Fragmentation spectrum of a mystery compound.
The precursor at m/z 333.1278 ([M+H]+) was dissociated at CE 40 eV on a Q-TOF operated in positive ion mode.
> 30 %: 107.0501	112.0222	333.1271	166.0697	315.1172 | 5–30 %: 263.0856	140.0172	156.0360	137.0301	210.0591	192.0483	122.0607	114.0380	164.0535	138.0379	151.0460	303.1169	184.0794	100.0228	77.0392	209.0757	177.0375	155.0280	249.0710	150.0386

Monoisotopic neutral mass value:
332.1195
Report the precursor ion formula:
C17H21N2O3S+
Assigned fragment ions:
315.1172 C17H19N2O2S+; 263.0856 C13H15N2O2S+; 166.0697 C9H12NS+; 156.0360 C6H8N2OS+; 140.0172 C6H6NOS+; 137.0301 C7H7NS+; 112.0222 C5H6NS+; 107.0501 C7H7O+
Fragment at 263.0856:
C13H15N2O2S+
In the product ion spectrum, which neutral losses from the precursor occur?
H2O (water) to 315.1172
Formula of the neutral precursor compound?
C17H20N2O3S
What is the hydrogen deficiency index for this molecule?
9
Functional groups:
amide, phenol, benzene ring, thiazole
Putative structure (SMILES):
C(NC(=O)c1sc(C2CCCOC2)nc1C)c1cccc(O)c1
